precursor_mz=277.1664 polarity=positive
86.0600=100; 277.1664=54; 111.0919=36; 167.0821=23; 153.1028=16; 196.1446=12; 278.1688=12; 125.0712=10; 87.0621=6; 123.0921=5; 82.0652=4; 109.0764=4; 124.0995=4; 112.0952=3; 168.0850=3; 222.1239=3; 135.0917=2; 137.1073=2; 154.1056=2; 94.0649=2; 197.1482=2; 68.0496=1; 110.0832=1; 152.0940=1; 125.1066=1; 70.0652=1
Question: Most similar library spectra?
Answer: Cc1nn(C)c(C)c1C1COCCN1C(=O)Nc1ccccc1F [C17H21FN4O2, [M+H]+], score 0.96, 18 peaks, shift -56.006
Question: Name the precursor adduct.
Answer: [M+H]+
Question: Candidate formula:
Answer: C14H20N4O2
Question: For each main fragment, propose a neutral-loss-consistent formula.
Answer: 167.0821 C8H11N2O2+; 111.0919 C6H11N2+; 86.0600 C4H8NO+
Question: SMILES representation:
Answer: C#CCNC(=O)N1CCOCC1c1c(C)nn(C)c1C
Question: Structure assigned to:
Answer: N-(prop-2-yn-1-yl)-3-(1,3,5-trimethyl-1H-pyrazol-4-yl)morpholine-4-carboxamide
Question: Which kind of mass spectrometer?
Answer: Bruker timsTOF Pro 2
Question: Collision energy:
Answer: stepped 20/40/60 eV
Question: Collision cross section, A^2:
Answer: 164.7
